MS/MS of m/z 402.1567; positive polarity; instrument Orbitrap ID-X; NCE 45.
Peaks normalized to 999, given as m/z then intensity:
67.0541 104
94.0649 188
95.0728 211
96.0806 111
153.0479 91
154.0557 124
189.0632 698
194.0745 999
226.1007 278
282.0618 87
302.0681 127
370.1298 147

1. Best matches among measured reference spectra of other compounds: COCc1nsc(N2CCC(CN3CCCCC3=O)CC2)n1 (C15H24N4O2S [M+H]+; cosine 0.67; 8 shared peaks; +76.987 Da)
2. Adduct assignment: [M+H]+
3. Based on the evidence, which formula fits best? C17H22F3N5OS
4. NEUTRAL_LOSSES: CH4O (methanol) to 370.1298
5. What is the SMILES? COCc1nsc(N2CCC(CN(C)c3cc(C(F)(F)F)ccn3)CC2)n1
